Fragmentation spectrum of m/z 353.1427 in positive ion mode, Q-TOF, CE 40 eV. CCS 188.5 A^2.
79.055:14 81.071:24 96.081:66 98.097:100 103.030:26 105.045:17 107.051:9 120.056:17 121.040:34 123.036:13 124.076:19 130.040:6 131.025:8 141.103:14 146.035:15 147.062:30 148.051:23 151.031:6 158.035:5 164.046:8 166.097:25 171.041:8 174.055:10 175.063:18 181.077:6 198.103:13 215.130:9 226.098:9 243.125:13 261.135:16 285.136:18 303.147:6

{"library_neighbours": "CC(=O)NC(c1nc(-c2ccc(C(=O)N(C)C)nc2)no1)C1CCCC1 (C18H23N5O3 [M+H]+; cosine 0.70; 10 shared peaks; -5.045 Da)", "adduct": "[M+H]+", "neutral_mass": "352.1347", "formula": "C16H18F2N4O3", "fragments": "166.097 C8H12N3O+; 98.097 C6H12N+; 96.081 C6H10N+", "rdbe": "9", "smiles": "CC(=O)NC(c1nc(-c2ccnc(OC(F)F)c2)no1)C1CCCC1"}
